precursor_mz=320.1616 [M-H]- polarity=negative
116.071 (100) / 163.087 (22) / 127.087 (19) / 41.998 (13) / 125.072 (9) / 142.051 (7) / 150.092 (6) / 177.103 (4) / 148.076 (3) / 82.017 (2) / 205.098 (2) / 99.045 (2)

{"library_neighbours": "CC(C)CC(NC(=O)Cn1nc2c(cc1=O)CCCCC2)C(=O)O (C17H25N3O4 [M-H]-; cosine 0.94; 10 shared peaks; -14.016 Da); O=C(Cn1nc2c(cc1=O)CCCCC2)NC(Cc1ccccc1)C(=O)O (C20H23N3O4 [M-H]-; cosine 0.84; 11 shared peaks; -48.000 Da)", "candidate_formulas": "C16H23N3O4 (+0.1 ppm), C13H24FN3O5 (-3.5 ppm), C17H19N7 (-4.1 ppm); 13 CHNOPSFCl formulas within 5 ppm", "formula": "C16H23N3O4", "smiles": "CC(C)C(NC(=O)Cn1nc2c(cc1=O)CCCCC2)C(=O)O", "name": "3-Methyl-2-(2-(3-oxo-2H,3H,5H,6H,7H,8H,9H-cyclohepta(C)pyridazin-2-YL)acetamido)butanoic acid", "instrument": "Orbitrap ID-X", "collision_energy": "NCE 45"}
